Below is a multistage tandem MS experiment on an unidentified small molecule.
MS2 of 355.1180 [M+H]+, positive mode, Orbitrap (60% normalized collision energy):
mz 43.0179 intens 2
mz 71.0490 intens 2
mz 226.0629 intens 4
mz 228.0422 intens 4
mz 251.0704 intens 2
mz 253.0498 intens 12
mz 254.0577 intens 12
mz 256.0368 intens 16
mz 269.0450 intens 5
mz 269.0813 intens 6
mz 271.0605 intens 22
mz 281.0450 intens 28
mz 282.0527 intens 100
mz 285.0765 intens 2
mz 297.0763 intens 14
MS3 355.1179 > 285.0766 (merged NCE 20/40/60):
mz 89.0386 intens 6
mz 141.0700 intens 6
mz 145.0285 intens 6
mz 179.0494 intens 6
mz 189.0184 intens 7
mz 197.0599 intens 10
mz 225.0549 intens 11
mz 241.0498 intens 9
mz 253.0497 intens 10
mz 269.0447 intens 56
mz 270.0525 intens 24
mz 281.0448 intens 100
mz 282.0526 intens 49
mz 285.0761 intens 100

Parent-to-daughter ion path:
C20H19O6+ -(C4H6O)-> C16H13O5+
Formula: C20H18O6. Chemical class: 1-benzopyrans. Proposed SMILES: COc1cccc2oc3cc4c(c(O)c3c(=O)c12)C1CCCC(C)(O4)O1. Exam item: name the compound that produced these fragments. Chaetoxanthone B.
